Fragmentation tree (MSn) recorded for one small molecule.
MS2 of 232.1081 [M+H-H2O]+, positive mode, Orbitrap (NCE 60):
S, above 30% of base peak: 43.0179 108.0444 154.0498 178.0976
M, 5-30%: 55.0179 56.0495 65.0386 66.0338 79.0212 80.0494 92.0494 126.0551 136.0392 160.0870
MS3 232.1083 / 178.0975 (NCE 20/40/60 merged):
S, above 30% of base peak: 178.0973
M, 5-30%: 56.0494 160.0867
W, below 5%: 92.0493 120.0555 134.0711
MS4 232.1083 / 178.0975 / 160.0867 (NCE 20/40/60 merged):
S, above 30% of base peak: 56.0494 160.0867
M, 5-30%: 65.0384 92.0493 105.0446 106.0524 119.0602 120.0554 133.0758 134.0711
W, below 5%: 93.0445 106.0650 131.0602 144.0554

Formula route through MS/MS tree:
C12H14N3O2+, minus C3H2O gives C9H12N3O+, minus H2O gives C9H10N3+
Molecular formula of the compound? C12H15N3O3. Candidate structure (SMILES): Cc1cc(=O)n(CCC(=O)O)c2nn(C)c(C)c12.
